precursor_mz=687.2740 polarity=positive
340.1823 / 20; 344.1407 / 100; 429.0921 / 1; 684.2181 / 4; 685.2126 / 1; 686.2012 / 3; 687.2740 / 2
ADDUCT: [2M+H]+
FORMULA: C18H18FN3O3
INSTRUMENT: Bruker timsTOF Pro 2
COLLISION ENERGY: 20 eV
CCS: 241.5
